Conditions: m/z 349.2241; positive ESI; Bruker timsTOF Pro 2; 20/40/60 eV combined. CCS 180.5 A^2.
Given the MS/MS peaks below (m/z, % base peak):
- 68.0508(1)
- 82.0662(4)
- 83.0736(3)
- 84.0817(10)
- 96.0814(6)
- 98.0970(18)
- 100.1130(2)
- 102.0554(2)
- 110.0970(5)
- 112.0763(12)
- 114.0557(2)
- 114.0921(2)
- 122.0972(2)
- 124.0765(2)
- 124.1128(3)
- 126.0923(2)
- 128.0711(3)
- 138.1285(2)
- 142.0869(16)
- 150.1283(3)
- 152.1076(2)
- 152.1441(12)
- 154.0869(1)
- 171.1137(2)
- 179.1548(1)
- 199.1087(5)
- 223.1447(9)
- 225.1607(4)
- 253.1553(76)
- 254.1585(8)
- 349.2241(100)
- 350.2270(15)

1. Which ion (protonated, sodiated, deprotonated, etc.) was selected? [M+H]+
2. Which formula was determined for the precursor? C18H29N4O3+
3. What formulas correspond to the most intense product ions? 253.1553 C13H21N2O3+, 223.1447 C12H19N2O2+, 152.1441 C10H18N+, 142.0869 C7H12NO2+, 112.0763 C6H10NO+, 98.0970 C6H12N+, 96.0814 C6H10N+, 84.0817 C5H10N+
4. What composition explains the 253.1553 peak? C13H21N2O3+
5. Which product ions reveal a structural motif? 84.0817 = tetrahydropyridinium (piperidine type)
6. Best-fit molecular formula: C18H28N4O3
7. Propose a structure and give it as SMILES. O=C(O)CN1CCCCC(N2CCCC(n3nc(C)cc3C)C2)C1=O
